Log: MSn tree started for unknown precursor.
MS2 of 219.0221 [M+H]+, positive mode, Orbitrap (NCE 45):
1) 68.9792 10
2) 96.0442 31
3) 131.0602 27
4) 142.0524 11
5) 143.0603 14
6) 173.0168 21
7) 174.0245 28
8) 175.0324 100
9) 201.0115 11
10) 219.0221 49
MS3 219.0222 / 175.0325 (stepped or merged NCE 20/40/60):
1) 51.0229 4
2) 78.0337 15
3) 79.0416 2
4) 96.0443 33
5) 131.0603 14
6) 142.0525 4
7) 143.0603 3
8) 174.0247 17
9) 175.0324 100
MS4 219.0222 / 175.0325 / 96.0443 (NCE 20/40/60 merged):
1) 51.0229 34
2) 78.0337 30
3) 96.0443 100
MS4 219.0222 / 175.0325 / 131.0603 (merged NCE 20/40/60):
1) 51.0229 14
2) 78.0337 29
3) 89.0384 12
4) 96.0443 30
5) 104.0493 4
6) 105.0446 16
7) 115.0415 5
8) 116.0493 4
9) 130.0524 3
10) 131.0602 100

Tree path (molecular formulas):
C10H7N2O2S+, minus CO2 gives C9H7N2S+, minus CS gives C8H7N2+
formula: C10H6N2O2S
smiles: O=C(O)c1cc2c(nc3ccccn32)s1
